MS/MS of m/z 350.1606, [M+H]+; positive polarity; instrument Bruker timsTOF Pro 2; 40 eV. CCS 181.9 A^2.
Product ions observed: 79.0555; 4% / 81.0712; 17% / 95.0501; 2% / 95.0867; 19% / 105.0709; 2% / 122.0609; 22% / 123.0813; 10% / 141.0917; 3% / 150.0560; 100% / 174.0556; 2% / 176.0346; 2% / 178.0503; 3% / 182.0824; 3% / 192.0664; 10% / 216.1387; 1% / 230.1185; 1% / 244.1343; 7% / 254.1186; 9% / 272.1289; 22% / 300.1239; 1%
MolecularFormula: C18H23NO6. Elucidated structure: c1c(OC)ccc(NC(=O)CC2(C(=O)O)CCCCC2)c1C(=O)OC.
